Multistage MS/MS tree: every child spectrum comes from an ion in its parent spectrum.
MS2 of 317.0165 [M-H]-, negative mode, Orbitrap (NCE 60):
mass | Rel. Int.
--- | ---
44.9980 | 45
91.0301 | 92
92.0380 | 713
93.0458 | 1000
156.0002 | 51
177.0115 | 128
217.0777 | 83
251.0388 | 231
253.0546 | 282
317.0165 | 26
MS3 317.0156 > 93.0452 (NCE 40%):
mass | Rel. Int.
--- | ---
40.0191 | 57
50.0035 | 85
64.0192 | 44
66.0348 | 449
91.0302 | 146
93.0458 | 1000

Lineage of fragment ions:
C15H10ClN2O2S- -(C10H5ClO2S)-> C5H5N2-
{"formula": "C15H11ClN2O2S", "smiles": "O=S(=O)(Nc1cccnc1)c1ccc(Cl)c2ccccc12"}
